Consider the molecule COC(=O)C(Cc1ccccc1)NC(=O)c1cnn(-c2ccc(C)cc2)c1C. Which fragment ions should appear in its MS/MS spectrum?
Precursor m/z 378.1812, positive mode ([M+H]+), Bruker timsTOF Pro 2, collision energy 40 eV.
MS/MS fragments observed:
91.054 3 C7H7+
120.081 15 C8H10N+
121.065 4 C8H9O+
128.050 5 C9H6N+
132.081 24 C9H10N+
146.061 7 C9H8NO+
171.092 3 C11H11N2+
172.100 21 C11H12N2+
173.108 30 C11H13N2+
199.087 100 C12H11N2O+
318.161 24 C20H20N3O+
378.182 6 C22H24N3O3+
